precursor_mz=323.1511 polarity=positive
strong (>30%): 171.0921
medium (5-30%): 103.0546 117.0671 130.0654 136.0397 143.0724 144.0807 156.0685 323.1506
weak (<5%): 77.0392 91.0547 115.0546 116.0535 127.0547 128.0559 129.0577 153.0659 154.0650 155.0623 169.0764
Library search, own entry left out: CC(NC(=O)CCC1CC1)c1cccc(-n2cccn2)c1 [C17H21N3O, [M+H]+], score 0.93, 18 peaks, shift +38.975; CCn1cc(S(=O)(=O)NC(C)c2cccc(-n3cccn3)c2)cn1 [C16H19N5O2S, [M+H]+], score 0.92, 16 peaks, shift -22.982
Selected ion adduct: [M+H]+
Neutral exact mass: 322.1430
Possible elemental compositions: C12H23ClF4N2O (+1.0 ppm), C18H18N4O2 (+2.6 ppm), C13H18F4N4O (+6.7 ppm), C15H28ClO3P (-8.2 ppm), C12H23ClN4O4 (+9.4 ppm); 39 CHNOPSFCl formulas within 10 ppm
Elemental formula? C18H18N4O2
Assign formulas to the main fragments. 171.0921 C11H11N2+, 156.0685 C10H8N2+, 136.0397 C7H6NO2+
What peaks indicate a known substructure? 77.0392 = phenyl
Calc. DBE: 12
Translate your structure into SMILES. CC(NC(=O)c1cc(C2CC2)on1)c1cccc(-n2cccn2)c1
MS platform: Bruker timsTOF Pro 2
Energy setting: stepped 20/40/60 eV
Collision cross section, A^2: 177.8
